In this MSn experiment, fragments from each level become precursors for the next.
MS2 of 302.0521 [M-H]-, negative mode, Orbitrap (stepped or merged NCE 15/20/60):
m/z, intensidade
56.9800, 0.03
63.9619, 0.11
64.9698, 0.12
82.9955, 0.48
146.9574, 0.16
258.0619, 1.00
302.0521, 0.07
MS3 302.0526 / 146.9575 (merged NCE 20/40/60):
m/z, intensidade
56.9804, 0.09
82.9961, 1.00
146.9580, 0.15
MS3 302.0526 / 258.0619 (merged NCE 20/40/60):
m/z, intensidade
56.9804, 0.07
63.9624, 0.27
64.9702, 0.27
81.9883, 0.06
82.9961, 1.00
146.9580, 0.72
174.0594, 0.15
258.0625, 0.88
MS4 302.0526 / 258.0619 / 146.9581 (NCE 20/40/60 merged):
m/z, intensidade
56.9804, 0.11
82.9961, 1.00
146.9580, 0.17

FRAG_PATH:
C12H16NO4S2-, minus C8H13NO2 gives C4H3O2S2-
C12H16NO4S2-, minus CO2 gives C11H16NO2S2-, minus C7H13N gives C4H3O2S2-
{"formula": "C12H17NO4S2", "smiles": "CC1CCCN(S(=O)(=O)c2csc(C(=O)O)c2)CC1"}
